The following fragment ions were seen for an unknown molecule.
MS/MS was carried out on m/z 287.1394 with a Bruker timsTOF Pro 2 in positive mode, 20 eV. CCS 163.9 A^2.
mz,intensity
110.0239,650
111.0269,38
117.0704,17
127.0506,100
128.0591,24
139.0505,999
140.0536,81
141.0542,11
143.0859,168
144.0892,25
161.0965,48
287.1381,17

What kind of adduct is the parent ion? [M+H]+. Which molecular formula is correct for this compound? C16H18N2O3. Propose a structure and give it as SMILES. Cc1ocnc1C(=O)NCC1CCOC1c1ccccc1.
